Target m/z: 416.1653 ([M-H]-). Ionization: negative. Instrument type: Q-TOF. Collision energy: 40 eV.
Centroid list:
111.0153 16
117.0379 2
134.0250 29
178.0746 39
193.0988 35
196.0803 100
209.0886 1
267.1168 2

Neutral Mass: 417.1722
Precursor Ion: C21H26N3O4S-
Fragments: 196.0803 C10H14NOS-; 193.0988 C10H13N2O2-; 178.0746 C9H10N2O2-; 134.0250 C7H4NO2-; 111.0153 C5H5NS-
Formula: C21H27N3O4S
Rdbe: 10
Groups: amide, methoxy, benzene ring, thiophene
Smiles: COc1ccc(NC(=O)CN(C)C(=O)c2sc(NC(=O)C(C)(C)C)cc2C)cc1
